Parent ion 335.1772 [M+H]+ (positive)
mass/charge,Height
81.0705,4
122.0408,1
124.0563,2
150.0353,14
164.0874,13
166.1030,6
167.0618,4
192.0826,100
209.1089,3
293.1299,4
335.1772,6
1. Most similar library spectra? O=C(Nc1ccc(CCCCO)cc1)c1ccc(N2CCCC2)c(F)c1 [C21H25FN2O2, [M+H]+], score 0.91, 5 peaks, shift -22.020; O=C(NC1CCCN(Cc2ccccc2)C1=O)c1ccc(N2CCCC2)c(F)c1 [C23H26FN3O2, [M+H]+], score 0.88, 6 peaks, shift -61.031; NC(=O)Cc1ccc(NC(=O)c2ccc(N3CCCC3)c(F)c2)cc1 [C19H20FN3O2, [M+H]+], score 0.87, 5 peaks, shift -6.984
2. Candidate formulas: C18H23FN2O3 (+2.0 ppm), C16H23ClN6 (+7.9 ppm), C13H21F3N6O (-8.9 ppm); 39 CHNOPSFCl formulas within 10 ppm
3. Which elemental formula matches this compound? C18H23FN2O3
4. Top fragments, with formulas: 293.1299 C15H18FN2O3+; 192.0826 C11H11FNO+; 167.0618 C8H8FN2O+; 166.1030 C10H13FN+; 164.0874 C10H11FN+; 150.0353 C8H5FNO+; 81.0705 C6H9+
5. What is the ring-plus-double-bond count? 8
6. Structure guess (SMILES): O=C(NC1CCC(C(=O)O)CC1)c1ccc(N2CCCC2)c(F)c1
7. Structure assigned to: 4-[3-fluoro-4-(pyrrolidin-1-yl)benzamido]cyclohexane-1-carboxylic acid
8. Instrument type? Bruker timsTOF Pro 2
9. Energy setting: 40 eV
10. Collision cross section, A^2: 186.5
